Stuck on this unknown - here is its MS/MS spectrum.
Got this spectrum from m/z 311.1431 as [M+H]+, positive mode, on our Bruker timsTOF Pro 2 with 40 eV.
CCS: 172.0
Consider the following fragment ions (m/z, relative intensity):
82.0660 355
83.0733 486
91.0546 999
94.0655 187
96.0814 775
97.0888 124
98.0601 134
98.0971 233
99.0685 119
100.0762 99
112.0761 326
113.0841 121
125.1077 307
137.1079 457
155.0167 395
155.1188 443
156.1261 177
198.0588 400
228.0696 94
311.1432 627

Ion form [M+H]+; neutral M computed as 311.1431 - 1.0073 = 310.1358.
Taking C15H22N2O3S from the 35 candidates at 10 ppm (+2.3 ppm error, RDBE 6).
Breaking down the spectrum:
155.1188 C8H15N2O+, loss of C7H8O2S
137.1079 C8H13N2+, loss of C7H10O3S
96.0814 C6H10N+, loss of C9H13NO3S
91.0546 C7H7+, loss of C8H16N2O3S
83.0733 C5H9N+, loss of C10H14NO3S
Matched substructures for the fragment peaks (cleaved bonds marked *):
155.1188 *N1CCOC2CCN(C)CC21
96.0814 *C1CCN(C)CC1*
91.0546 *c1ccccc1C
The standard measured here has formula C15H22N2O3S and structure Cc1ccccc1S(=O)(=O)N1CCOC2CCN(C)CC21.
